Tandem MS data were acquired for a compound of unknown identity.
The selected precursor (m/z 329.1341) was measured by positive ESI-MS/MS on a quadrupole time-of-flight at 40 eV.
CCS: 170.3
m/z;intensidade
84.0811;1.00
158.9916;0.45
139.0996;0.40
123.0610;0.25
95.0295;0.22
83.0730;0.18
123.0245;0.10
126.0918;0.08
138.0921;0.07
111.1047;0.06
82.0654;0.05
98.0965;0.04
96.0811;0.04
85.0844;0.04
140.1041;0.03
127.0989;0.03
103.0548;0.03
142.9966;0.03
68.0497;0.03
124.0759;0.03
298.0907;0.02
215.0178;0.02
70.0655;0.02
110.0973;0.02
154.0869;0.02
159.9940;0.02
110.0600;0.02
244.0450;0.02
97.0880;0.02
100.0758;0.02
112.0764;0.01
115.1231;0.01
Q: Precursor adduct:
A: [M+H]+
Q: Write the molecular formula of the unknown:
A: C15H21FN2O3S
Q: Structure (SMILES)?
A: CNC1CCCN(C(=O)C(C)S(=O)(=O)c2ccc(F)cc2)C1
